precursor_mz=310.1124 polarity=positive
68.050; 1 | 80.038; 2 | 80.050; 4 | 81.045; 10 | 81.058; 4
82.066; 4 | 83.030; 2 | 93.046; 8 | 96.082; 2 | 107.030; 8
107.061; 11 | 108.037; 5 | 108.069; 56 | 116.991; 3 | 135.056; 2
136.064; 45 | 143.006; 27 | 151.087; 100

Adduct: [M+H]+
Formula: C15H17ClFN3O
Name: N-[(2-chloro-6-fluorophenyl)methyl]-1-methyl-5-(propan-2-yl)-1H-pyrazole-3-carboxamide
Smiles: CC(C)c1cc(C(=O)NCc2c(F)cccc2Cl)nn1C
Instrument: Bruker timsTOF Pro 2
Collision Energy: 60 eV
Ccs: 172.5
